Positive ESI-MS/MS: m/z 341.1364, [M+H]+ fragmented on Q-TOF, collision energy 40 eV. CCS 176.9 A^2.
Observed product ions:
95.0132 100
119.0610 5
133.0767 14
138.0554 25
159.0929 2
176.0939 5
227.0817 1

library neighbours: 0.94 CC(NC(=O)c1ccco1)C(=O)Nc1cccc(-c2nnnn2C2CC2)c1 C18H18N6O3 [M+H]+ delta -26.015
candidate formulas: C16H16N6O3 (+2.2 ppm), C8H17F5N6O3 (+2.6 ppm), C15H23F3O3S (-8.5 ppm); 66 CHNOPSFCl formulas within 10 ppm
formula: C16H16N6O3
fragments: 176.0939 C8H10N5+; 138.0554 C7H8NO2+; 133.0767 C8H9N2+; 95.0132 C5H3O2+
smiles: CC(NC(=O)c1ccco1)C(=O)Nc1cccc(-c2nnnn2C)c1
